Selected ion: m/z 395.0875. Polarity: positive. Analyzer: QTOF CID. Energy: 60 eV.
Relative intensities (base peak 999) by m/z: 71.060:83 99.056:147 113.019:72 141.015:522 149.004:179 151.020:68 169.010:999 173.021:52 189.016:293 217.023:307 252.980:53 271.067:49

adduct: [M+H]+
formula: C15H17F3N2O5S
smiles: C1C(=O)N(C(C)C)CCN1S(=O)(=O)c1ccc(C(=O)O)c(C(F)(F)F)c1
